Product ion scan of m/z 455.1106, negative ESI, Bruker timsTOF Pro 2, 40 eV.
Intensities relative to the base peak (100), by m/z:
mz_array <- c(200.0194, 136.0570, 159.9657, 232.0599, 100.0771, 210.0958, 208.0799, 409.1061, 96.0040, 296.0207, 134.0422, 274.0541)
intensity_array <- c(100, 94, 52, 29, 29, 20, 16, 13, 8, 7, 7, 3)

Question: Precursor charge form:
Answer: [M+HCOO]-
Question: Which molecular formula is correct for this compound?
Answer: C19H23FN2O3S2
Question: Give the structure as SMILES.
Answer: CC(C)(C)C(=O)NCCc1ccc(S(=O)(=O)N2CCc3cc(F)ccc32)s1
